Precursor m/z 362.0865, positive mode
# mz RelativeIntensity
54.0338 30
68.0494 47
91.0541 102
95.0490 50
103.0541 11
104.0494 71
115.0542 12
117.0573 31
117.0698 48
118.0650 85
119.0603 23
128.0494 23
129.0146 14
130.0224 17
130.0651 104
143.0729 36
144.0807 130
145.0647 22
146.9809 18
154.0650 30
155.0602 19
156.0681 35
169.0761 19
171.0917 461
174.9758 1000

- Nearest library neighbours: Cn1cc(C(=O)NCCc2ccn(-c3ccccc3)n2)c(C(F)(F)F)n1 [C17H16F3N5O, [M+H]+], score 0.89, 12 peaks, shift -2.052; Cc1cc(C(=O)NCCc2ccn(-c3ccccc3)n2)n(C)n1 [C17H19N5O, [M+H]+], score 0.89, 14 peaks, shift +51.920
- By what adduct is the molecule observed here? [M+H]+
- If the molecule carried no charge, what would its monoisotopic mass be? 361.0793
- Possible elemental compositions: C18H14ClF2N3O (-0.3 ppm), C11H16FN7O2S2 (+0.4 ppm), C12H15F4NO7 (+2.1 ppm), C10H17F6NO4S (+2.7 ppm), C19H9F2N5O (+4.7 ppm); 59 CHNOPSFCl formulas within 5 ppm
- Give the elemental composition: C18H14ClF2N3O
- What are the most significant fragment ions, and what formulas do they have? 174.9758 C7H2ClF2O+, 171.0917 C11H11N2+, 156.0681 C10H8N2+
- Functional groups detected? amide; benzene ring; pyrazole; aryl fluoride; aryl chloride
- Propose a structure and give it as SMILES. c1c(F)c(F)cc(Cl)c1C(=O)NCCc1ccn(-c2ccccc2)n1
- Instrument: Orbitrap ID-X
- Which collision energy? NCE 60
